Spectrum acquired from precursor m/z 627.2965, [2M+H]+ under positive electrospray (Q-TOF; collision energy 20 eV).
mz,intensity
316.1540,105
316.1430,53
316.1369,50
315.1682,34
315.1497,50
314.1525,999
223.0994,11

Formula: C14H23N3O3S. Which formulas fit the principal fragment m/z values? 314.1525 C14H24N3O3S+.
